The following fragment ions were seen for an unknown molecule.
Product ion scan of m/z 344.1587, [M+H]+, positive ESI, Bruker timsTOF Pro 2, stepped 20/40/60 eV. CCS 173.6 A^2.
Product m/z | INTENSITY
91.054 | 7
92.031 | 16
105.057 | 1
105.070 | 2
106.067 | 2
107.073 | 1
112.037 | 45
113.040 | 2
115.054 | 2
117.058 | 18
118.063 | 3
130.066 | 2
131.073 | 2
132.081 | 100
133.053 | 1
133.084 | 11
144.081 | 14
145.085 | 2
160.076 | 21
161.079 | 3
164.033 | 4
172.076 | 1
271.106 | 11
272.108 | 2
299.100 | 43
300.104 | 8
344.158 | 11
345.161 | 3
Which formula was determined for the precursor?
C16H21F3N3O2+
Give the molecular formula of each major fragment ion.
299.100 C14H14F3N2O2+, 271.106 C13H14F3N2O+, 117.058 C8H7N+, 112.037 C3H5F3N+, 92.031 C3H4F2N+
Determine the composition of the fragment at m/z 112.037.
C3H5F3N+
Key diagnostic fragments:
91.054 = benzyl/tropylium
Formula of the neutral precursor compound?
C16H20F3N3O2
Rings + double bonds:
7
Which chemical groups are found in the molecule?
amide, lactam, aniline nitrogen, benzene ring, trifluoromethyl
Give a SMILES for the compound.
CN(C)C(=O)Cc1ccccc1NC1CCN(CC(F)(F)F)C1=O
